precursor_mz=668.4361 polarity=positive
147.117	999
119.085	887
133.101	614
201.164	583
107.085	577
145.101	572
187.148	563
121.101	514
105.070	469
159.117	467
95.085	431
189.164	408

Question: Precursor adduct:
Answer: [M+NH4]+
Question: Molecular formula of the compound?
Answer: C36H58O10
Question: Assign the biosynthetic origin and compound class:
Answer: Terpenoids > Triterpenoids > Ursane and Taraxastane triterpenoids
Question: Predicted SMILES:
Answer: O=C(OC1OC(CO)C(O)C(O)C1O)C12CCC(C)C(C)(O)C1C1=CCC3C4(C)CC(O)C(O)C(C)(C)C4CCC3(C)C1(C)CC2
Question: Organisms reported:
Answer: Rubus ellipticus, Rosa laevigata, Potentilla erecta, Combretum quadrangulare, among others
Question: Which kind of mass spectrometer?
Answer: Orbitrap ID-X
Question: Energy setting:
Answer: NCE 60%
